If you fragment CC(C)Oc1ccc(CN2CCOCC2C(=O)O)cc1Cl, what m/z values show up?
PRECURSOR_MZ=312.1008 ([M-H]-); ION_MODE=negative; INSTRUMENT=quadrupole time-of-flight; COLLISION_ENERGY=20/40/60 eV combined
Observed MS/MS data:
strong (>30%): 180.0216 [C9H7ClNO-] 312.1003 [C15H19ClNO4-]
medium (5-30%): 153.0112 [C8H6ClO-] 190.0869 [C11H12NO2-] 225.0562
weak (<5%): 151.9910 [C7H3ClNO-]
CCS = 192.3
